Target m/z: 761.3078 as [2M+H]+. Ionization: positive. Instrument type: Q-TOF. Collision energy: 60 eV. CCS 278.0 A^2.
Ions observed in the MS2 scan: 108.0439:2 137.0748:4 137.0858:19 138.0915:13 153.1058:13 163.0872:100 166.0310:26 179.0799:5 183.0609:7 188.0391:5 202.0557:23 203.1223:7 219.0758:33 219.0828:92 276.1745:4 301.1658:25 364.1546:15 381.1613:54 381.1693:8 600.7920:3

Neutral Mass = 380.1518
Formula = C17H24N4O4S
Smiles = CCc1cnccc1CNC(=O)N1CC2(C1)C(C(=O)NC)CCS2(=O)=O
